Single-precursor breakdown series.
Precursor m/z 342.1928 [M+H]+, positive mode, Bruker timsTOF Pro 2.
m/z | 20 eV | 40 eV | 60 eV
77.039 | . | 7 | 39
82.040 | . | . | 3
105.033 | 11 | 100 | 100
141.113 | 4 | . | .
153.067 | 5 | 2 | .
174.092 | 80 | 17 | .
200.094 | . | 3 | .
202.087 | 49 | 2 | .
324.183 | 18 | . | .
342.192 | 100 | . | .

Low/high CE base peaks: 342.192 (C18H24N5O2+) / 105.033 (C7H5O+).
{"fragments": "324.183 C18H22N5O+; 202.087 C12H12NO2+; 174.092 C11H12NO+; 105.033 C7H5O+; 77.039 C6H5+", "formula": "C18H23N5O2", "smiles": "CC(C)n1cnnc1CNC(=O)C1CCCN1C(=O)c1ccccc1", "name": "1-benzoyl-N-{[4-(propan-2-yl)-4H-1,2,4-triazol-3-yl]methyl}pyrrolidine-2-carboxamide"}
